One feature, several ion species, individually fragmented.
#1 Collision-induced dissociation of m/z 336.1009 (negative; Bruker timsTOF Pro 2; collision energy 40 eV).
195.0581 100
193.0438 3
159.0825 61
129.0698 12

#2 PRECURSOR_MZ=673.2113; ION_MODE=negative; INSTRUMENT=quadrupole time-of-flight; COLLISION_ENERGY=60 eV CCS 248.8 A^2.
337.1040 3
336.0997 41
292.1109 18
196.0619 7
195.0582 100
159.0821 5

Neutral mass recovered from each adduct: 337.1082 from 336.1009 as [M-H]-, 337.1093 from 673.2113 as [2M-H]-.
FORMULA	C17H20ClNO4
FRAGMENTS	from the [M-H]- precursor, 195.0581 C11H12ClO-; 193.0438 C11H10ClO-; 159.0825 C11H11O-; 129.0698 C10H9-
SMILES	O=C(O)C1CCN(C(=O)C2(c3ccc(Cl)cc3)CCOCC2)C1
NAME	1-[4-(4-chlorophenyl)oxane-4-carbonyl]pyrrolidine-3-carboxylic acid
